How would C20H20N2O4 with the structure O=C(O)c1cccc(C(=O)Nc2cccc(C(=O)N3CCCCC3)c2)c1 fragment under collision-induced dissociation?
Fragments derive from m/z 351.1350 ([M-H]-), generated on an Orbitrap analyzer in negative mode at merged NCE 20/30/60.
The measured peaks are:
strong (>30%): 307.1453 351.1356
medium (5-30%): 41.9981 92.0503 196.0767 201.1027 229.0968 279.1503 305.1295
weak (<5%): 120.0452 251.0818
